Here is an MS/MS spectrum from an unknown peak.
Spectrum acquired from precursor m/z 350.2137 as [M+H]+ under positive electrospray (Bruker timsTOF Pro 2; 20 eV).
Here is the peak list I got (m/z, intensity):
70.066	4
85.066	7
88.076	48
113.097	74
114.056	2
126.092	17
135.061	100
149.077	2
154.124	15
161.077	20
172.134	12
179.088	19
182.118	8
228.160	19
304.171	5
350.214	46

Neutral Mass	349.2053
Precursor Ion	C20H29FNO3+
Fragments	228.160 C12H22NO3+, 179.088 C11H12FO+, 161.077 C11H10F+, 154.124 C9H16NO+, 135.061 C9H8F+, 126.092 C7H12NO+, 113.097 C7H13O+, 88.076 C4H10NO+
Formula	C20H28FNO3
Rdbe	7
Groups	amide; benzene ring; aryl fluoride
Smiles	CCOC1(C(=O)N(C)C2CCOC(c3ccc(F)cc3)C2)CCCC1
Name	1-ethoxy-N-[2-(4-fluorophenyl)oxan-4-yl]-N-methylcyclopentane-1-carboxamide
